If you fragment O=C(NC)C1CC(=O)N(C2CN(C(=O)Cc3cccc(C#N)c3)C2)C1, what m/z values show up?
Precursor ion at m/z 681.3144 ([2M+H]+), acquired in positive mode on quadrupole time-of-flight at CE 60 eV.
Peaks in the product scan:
m/z:
200.1410; 199.1078; 181.0965; 169.1002; 169.0962; 155.0829; 140.0712; 127.0603; 126.0554; 122.0598; 116.0497; 114.0555; 110.0600; 96.0812; 84.0466; 62.0604
Int.:
20; 75; 100; 22; 28; 18; 15; 20; 25; 2; 17; 31; 16; 16; 22; 2
ann:
-; -; C9H13N2O2+; -; C8H13N2O2+; C7H11N2O2+; C7H10NO2+; -; C6H8NO2+; C7H8NO+; C8H6N+; C5H8NO2+; C6H8NO+; C6H10N+; -; -
CCS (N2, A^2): 246.0
